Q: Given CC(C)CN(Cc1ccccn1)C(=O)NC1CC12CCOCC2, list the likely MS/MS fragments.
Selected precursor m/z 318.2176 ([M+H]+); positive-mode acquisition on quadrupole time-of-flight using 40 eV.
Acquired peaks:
1) 80.0497|18 = C5H6N+
2) 86.0967|4 = C5H12N+
3) 92.0497|70 = C6H6N+
4) 109.0764|69 = C6H9N2+
5) 135.0559|10 = C7H7N2O+
6) 163.1230|4 = C10H15N2+
7) 165.1390|100 = C10H17N2+
8) 191.1182|12 = C11H15N2O+
